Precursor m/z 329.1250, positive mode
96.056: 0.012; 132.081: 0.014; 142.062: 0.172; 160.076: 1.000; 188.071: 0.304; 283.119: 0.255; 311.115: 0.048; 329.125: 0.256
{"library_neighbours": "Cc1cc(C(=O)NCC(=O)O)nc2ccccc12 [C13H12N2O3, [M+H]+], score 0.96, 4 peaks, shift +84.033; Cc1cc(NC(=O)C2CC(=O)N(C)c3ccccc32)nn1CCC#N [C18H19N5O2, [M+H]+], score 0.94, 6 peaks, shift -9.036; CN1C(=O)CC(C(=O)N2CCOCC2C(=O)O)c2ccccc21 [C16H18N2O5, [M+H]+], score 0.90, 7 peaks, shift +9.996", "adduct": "[M+H]+", "neutral_mass": "328.1172", "formula": "C16H16N4O4", "fragments": "283.119 C15H15N4O2+, 188.071 C11H10NO2+, 160.076 C10H10NO+", "smiles": "CN1C(=O)CC(C(=O)Nc2ccn(CC(=O)O)n2)c2ccccc21", "instrument": "Bruker timsTOF Pro 2", "collision_energy": "20 eV", "ccs": "178.3"}
